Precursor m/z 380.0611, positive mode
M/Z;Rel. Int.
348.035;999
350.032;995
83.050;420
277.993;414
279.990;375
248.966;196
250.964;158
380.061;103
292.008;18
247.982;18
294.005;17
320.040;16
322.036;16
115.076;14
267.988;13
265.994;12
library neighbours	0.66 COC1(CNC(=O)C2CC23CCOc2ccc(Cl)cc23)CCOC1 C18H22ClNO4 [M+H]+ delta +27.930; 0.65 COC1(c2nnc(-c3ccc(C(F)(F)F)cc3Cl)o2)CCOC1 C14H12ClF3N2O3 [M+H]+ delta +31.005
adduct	[M+H]+
neutral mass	379.0532
formula	C16H18BrN3O3
fragments	348.035 C15H15BrN3O2+; 277.993 C11H9BrN3O+; 248.966 C10H6BrN2O+; 83.050 C5H7O+
neutral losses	CH4O (methanol) to 348.035
smiles	CCC(CNC(=O)c1ccn(-c2ccc(Br)cc2)n1)C(=O)OC
instrument	Bruker timsTOF Pro 2
collision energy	20 eV
ccs	185.3
